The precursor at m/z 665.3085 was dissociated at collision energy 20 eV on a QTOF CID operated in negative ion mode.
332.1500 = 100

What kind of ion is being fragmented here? [2M-H]-
Formula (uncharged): C18H23NO5
Precursor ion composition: C36H45N2O10-
